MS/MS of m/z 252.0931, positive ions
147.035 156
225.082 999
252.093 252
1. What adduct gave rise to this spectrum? [M+H-H2O]+
2. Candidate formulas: C15H12FN3O (-0.2 ppm), C9H20ClN3O2S (-0.3 ppm), C18H11N3 (+4.1 ppm); 9 CHNOPSFCl formulas within 5 ppm
3. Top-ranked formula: C15H12FN3O
4. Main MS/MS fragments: 225.082 C14H10FN2+, 147.035 C8H4FN2+
5. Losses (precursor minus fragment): CHN (hydrogen cyanide) to 225.082
6. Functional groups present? lactam, primary amine, benzene ring, aryl fluoride
7. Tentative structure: NC1N=C(c2ccccc2)c2cccc(F)c2NC1=O
8. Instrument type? Orbitrap ID-X
9. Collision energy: 45% (normalized)
